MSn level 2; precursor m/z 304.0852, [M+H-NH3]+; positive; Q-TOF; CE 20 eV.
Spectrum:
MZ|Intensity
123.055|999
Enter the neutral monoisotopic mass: 320.1040. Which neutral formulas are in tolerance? C8H16F4N6OS (+0.7 ppm), C15H17ClN4O2 (+1.5 ppm), C13H21FN2O2S2 (+5.1 ppm), C9H22Cl2N4O4 (+8.3 ppm); 71 CHNOPSFCl formulas within 10 ppm. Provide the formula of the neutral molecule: C15H17ClN4O2. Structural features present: amide, benzene ring, pyrazole, aryl chloride. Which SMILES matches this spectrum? Cc1c(C(=O)NC(C)(C(N)=O)c2cccc(Cl)c2)cnn1C.
